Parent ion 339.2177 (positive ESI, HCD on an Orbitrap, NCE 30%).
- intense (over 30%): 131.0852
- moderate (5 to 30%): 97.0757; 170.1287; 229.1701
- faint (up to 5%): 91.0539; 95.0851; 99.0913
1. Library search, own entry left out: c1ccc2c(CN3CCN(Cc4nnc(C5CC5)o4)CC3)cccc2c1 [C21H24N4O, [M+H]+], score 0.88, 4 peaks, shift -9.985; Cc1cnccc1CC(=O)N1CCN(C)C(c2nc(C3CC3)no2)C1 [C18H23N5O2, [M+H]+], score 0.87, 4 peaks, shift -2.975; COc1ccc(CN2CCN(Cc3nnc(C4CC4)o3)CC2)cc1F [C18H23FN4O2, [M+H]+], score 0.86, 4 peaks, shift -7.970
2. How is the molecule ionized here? [M+H]+
3. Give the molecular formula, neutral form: C20H26N4O
4. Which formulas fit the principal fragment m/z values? 229.1701 C15H21N2+, 131.0852 C10H11+, 97.0757 C5H9N2+
5. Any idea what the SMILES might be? CC(=Cc1ccccc1)CN1CCN(C)C(c2nc(C3CC3)no2)C1
